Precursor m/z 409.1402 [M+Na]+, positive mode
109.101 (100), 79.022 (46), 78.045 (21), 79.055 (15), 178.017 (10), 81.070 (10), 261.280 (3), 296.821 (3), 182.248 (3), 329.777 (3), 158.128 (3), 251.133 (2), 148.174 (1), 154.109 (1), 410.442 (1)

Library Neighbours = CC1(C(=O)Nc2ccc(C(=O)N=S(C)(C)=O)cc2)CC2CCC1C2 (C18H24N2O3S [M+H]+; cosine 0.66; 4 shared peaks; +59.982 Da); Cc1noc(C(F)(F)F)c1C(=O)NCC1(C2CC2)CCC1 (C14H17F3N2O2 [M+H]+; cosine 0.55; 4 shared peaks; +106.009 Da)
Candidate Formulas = C20H23ClN4O2 (+0.1 ppm), C12H28Cl2N8S (-6.4 ppm), C17H27ClN4O2S (-8.7 ppm); 110 CHNOPSFCl formulas within 10 ppm
Formula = C20H23ClN4O2
Groups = amide, benzene ring, morpholine, aryl chloride
Smiles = O=C(c1nc(C2CC2)n(-c2ccccc2Cl)n1)N1CCOC2(CCCC2)C1
Instrument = Bruker timsTOF Pro 2
Collision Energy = 60 eV
Ccs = 201.9
